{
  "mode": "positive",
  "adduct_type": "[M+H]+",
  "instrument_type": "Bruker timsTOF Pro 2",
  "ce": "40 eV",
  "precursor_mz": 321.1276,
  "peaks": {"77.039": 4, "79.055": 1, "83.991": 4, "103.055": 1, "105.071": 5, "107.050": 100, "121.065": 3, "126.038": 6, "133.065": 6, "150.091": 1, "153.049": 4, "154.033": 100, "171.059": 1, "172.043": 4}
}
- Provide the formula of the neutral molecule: C16H20N2O3S
- Proposed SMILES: CC(C)c1nc(C(=O)NC(CO)Cc2ccc(O)cc2)cs1
- Substance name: N-[(2S)-1-hydroxy-3-(4-hydroxyphenyl)propan-2-yl]-2-(propan-2-yl)-1,3-thiazole-4-carboxamide
